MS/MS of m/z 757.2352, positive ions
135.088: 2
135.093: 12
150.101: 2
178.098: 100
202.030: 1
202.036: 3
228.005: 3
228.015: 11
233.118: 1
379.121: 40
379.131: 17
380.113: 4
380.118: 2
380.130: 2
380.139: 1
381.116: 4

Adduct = [2M+H]+
Neutral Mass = 378.1150
Formula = C20H18N4O2S
Groups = amide, benzene ring, piperidine, furan, imidazole, thiazole
Smiles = O=C(c1ccc(-c2nc3ccccc3s2)o1)N1CCC(c2c[nH]cn2)CC1
Instrument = Bruker timsTOF Pro 2
Collision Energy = 60 eV
Ccs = 267.0
